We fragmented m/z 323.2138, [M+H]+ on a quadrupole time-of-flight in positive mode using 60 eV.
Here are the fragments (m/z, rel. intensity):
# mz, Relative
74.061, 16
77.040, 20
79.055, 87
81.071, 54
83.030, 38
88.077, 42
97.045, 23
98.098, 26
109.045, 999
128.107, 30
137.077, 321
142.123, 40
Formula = C18H27FN2O2
Smiles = CC(C)(C(=O)NCC1CCCCN1CCO)c1ccc(F)cc1
